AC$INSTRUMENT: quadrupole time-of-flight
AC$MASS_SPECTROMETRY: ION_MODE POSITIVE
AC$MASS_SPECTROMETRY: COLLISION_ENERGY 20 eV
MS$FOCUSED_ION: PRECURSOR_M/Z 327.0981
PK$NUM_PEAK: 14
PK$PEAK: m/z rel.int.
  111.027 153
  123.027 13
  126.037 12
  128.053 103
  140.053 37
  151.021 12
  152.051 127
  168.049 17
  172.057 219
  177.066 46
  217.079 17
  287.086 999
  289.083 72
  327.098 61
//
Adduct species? [M+H]+
What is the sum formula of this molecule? C15H16F2N2O2S
Predicted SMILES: O=C(CNc1ccccc1OC(F)F)NCCc1cccs1
